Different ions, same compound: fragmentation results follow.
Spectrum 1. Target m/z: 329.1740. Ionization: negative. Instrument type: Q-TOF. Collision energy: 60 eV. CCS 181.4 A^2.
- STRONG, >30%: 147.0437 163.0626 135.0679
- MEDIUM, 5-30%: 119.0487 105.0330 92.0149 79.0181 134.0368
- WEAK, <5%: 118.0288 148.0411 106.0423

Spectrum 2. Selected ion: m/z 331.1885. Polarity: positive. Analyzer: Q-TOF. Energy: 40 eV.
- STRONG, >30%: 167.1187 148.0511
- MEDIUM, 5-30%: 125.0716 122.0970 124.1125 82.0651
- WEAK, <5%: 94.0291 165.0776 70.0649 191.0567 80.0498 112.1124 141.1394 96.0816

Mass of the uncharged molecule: 330.1813 from 329.1740 as [M-H]-, 330.1812 from 331.1885 as [M+H]+.
- Which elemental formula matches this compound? C16H22N6O2
- Annotate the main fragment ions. from the [M+H]+ precursor, 167.1187 C9H15N2O+, 148.0511 C7H6N3O+, 125.0716 C6H9N2O+, 124.1125 C8H14N+, 122.0970 C8H12N+
- Proposed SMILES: C1(CNC(=O)NCc2nc(-c3ccco3)n[nH]2)CCN(C2CC2)C1
